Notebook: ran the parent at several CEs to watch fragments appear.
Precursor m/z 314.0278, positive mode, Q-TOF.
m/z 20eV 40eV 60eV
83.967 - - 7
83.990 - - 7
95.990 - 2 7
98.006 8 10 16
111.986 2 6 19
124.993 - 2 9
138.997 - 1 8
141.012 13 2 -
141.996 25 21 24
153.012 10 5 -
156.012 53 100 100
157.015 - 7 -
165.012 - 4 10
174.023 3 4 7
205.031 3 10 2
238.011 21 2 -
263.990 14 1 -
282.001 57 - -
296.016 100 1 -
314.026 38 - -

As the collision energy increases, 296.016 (C11H10N3O3S2+) gives way to 156.012 (C6H6NO2S+) as the dominant ion.
Selected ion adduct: [M+H]+. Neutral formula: C11H11N3O4S2. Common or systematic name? 2-({[2-(methoxymethyl)-1,3-thiazol-4-yl]formamido}methyl)-1,3-thiazole-4-carboxylic acid. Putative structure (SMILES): COCc1nc(C(=O)NCc2nc(C(=O)O)cs2)cs1.
